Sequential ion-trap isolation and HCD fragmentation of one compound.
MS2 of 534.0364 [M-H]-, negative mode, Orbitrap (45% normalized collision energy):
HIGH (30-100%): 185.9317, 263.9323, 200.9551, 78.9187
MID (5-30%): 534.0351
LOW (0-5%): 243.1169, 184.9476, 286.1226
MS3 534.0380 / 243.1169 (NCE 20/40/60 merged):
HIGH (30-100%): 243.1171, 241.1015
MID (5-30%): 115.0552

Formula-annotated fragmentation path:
C27H21BrNO4S-, minus C8H6BrNO4S gives C19H15-
Question: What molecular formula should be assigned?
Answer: C27H22BrNO4S
Question: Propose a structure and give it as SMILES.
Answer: COc1ccc(Br)cc1S(=O)(=O)NC(=O)C=Cc1ccccc1Cc1ccc2ccccc2c1
